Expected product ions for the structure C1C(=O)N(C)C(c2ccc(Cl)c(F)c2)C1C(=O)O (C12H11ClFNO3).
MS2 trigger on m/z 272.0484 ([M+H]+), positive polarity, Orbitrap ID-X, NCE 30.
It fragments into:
      m/z    height       ion
   58.029       100   C2H4NO+
  167.006        10  C9H5ClF+
  169.022        60  C9H7ClF+
  172.032        27 C8H8ClFN+
  185.017         8 C9H7ClFO+
  191.074        34 C11H10FNO+
  195.001        47 C10H5ClFO+
  213.012        14 C10H7ClFO2+
  226.043        42 C11H10ClFNO+
  228.059        26 C11H12ClFNO+
  254.038        70 C12H10ClFNO2+
  272.048        13 C12H12ClFNO3+
